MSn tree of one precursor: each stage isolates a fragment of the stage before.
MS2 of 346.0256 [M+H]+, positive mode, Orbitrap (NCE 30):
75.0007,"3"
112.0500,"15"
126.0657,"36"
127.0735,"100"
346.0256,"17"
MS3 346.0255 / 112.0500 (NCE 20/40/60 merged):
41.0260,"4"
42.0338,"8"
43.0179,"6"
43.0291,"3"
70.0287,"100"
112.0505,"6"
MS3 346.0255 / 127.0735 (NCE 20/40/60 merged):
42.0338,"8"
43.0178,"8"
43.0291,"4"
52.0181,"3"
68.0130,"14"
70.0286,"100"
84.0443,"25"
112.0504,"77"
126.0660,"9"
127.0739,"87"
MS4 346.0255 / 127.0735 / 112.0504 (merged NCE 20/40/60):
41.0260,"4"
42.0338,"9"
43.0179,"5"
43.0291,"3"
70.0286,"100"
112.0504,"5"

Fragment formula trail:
C12H13ClN3O5S+, minus C8H7ClO4S gives C4H6N3O+
C12H13ClN3O5S+, minus C7H4ClO4S gives C5H9N3O+, minus CH3 gives C4H6N3O+
Formula: C12H12ClN3O5S
Smiles: COc1cc(NS(=O)(=O)c2ccc(C(=O)O)c(Cl)c2)nn1C
